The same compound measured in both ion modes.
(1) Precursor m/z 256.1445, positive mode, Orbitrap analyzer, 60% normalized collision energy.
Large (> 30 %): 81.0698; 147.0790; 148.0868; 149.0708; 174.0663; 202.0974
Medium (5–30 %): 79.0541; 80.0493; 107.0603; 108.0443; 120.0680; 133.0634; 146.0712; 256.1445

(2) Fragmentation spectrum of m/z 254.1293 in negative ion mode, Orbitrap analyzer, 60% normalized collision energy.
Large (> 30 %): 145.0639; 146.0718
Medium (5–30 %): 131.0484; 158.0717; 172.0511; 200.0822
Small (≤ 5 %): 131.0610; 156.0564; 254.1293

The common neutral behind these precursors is 255.1372 from 256.1445 as [M+H]+; 255.1366 from 254.1293 as [M-H]-.
formula	C15H17N3O
fragments	from the [M+H]+ precursor, 202.0974 C11H12N3O+; 174.0663 C9H8N3O+; 148.0868 C8H10N3+; 147.0790 C8H9N3+; 81.0698 C6H9+
smiles	Cc1nc2ccc(NC(=O)C3CC4CC4C3)cc2[nH]1
